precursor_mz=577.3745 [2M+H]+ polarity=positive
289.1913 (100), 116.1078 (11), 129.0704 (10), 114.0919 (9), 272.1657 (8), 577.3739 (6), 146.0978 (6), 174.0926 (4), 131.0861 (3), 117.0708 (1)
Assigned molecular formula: C17H24N2O2. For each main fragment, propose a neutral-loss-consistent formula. 289.1913 C17H25N2O2+; 129.0704 C10H9+; 116.1078 C6H14NO+. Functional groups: amide; secondary amine; benzene ring; morpholine. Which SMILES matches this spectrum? CC1CN(C(=O)Cc2cccc3c2CCNC3)C(C)CO1. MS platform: Bruker timsTOF Pro 2. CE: 20/40/60 eV combined. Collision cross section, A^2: 243.3.
